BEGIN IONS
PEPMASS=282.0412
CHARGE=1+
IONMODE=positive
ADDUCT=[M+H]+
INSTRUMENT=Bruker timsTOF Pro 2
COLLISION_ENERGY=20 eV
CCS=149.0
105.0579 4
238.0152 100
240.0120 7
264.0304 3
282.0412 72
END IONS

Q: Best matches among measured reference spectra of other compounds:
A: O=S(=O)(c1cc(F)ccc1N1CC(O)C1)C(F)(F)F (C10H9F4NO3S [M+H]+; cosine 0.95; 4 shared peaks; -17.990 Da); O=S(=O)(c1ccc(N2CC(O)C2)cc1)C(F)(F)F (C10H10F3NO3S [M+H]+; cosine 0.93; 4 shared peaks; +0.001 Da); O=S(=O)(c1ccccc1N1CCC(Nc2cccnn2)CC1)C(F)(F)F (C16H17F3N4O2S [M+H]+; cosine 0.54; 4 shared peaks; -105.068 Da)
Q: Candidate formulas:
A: C10H10F3NO3S (+2.0 ppm), C14H8N3O2P (-5.3 ppm), C7H8F5NO5 (+5.9 ppm), C8H7F4N5S (-6.8 ppm); 42 CHNOPSFCl formulas within 10 ppm
Q: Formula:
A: C10H10F3NO3S
Q: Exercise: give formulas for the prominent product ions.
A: 238.0152 C8H7F3NO2S+
Q: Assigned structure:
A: O=S(=O)(c1ccccc1N1CC(O)C1)C(F)(F)F
Q: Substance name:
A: 1-(2-trifluoromethanesulfonylphenyl)azetidin-3-ol
